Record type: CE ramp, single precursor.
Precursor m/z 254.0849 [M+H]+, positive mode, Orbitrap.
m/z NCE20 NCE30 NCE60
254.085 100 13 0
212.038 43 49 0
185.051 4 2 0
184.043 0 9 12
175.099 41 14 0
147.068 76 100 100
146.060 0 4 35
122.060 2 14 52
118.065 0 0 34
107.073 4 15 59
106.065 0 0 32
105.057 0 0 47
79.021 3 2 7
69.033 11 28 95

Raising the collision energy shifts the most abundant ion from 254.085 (C12H16NO3S+) to 147.068 (C9H9NO+).
Propose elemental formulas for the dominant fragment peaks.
212.038 C9H10NO3S+, 184.043 C8H10NO2S+, 175.099 C11H13NO+, 147.068 C9H9NO+, 146.060 C9H8NO+, 118.065 C8H8N+, 107.073 C7H9N+, 106.065 C7H8N+
Best-fit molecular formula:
C12H15NO3S
SMILES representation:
CN(C(=O)C1CC1)c1ccc(S(C)(=O)=O)cc1
